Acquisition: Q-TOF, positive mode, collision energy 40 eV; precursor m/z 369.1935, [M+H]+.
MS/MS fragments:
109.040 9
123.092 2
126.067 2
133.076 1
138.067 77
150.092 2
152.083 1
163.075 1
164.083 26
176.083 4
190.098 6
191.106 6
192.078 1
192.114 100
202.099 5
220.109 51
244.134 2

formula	C20H24N4O3
fragments	220.109 C11H14N3O2+; 192.114 C10H14N3O+; 164.083 C8H10N3O+; 138.067 C6H8N3O+; 109.040 C5H5N2O+
name	4-[1-(4-methoxypyrimidin-2-yl)piperidine-4-carbonyl]-7-methyl-3,4-dihydro-2H-1,4-benzoxazine
smiles	COc1ccnc(N2CCC(C(=O)N3CCOc4cc(C)ccc43)CC2)n1
